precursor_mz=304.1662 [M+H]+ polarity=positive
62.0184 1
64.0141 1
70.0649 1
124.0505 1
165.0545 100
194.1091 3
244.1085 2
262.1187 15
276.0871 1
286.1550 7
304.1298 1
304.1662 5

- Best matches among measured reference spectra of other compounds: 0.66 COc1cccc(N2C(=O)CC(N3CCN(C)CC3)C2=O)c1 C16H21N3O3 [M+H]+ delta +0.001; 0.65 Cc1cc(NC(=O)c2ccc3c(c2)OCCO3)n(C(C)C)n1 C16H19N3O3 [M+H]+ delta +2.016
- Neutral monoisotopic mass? 303.1583
- Suggest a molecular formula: C16H21N3O3
- Major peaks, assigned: 286.1550 C16H20N3O2+; 262.1187 C13H16N3O3+; 165.0545 C9H9O3+
- Functional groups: amide, methoxy, benzene ring, pyrazole
- Enter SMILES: c1(OC)ccc(OC)cc1C(=O)Nc1cc(C)nn1C(C)C
- Which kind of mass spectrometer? Orbitrap ID-X
- Collision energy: NCE 30%
